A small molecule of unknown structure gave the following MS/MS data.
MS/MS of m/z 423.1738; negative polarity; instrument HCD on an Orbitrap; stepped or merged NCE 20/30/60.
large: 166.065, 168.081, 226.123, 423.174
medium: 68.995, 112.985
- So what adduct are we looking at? [M-H]-
- Molecular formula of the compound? C24H28N2O3S
- SMILES: Cc1ccc(S(=O)(=O)NCC(c2cccc3ccccc23)N2CCOCC2)cc1C
